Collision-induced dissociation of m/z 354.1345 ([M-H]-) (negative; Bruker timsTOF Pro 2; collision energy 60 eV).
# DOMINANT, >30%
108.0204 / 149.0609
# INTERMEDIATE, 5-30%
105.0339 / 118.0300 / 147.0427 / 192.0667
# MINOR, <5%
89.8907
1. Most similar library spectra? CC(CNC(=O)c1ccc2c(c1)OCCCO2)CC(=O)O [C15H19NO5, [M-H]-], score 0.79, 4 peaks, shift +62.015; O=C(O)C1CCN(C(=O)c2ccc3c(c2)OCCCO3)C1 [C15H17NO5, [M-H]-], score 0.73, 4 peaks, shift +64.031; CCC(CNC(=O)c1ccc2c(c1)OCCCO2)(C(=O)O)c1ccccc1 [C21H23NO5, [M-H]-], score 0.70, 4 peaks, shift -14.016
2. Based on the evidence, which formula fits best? C20H21NO5
3. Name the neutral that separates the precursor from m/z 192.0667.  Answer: C10H10O2
4. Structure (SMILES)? CC(CNC(=O)c1ccc2c(c1)OCCCO2)(C(=O)O)c1ccccc1
